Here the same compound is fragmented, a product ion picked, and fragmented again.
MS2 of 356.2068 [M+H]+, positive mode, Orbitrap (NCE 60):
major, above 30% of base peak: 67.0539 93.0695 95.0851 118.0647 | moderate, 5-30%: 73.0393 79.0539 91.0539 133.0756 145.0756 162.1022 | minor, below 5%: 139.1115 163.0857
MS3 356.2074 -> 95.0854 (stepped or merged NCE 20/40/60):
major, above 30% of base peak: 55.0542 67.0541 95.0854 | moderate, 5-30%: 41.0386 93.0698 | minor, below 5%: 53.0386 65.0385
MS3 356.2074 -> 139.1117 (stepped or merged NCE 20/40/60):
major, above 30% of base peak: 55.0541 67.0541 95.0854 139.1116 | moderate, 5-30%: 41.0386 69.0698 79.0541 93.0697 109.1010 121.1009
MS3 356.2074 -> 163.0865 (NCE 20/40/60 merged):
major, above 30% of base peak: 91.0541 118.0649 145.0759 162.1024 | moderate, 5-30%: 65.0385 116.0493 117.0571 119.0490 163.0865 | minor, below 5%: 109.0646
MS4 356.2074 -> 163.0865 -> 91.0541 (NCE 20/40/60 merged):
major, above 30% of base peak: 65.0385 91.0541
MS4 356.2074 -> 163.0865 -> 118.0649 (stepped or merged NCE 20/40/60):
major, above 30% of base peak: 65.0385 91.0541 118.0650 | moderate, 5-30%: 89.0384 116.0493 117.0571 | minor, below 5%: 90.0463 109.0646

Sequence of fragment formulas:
C19H26N5O2+ -(C12H15N5O2)-> C7H11+
C19H26N5O2+ -(C10H11N5O)-> C9H15O+
Q: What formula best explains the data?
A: C19H25N5O2
Q: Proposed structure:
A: Cc1ccc(-c2nnn(CC(=O)NC3CCCC34CCOCC4)n2)cc1
